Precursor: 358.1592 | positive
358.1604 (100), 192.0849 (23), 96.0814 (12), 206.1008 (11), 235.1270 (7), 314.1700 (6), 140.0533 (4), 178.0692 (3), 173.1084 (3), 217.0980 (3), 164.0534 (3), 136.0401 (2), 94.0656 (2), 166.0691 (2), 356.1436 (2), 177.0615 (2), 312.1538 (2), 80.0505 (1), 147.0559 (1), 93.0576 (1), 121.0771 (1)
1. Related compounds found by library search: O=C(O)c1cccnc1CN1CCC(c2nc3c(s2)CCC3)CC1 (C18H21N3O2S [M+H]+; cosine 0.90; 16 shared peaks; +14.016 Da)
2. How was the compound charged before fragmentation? [M+H]+
3. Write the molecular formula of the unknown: C19H23N3O2S
4. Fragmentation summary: 206.1008 C12H16NS+, 192.0849 C11H14NS+, 96.0814 C6H10N+
5. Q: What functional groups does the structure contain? carboxylic acid, tertiary amine, pyridine, piperidine, thiazole
6. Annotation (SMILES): O=C(O)c1cccnc1CN1CCC(c2nc3c(s2)CCCC3)CC1
7. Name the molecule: 2-{[4-(4,5,6,7-tetrahydro-1,3-benzothiazol-2-yl)piperidin-1-yl]methyl}pyridine-3-carboxylic acid
8. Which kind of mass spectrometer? Bruker timsTOF Pro 2
9. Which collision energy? stepped 20/40/60 eV
10. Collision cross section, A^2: 183.3
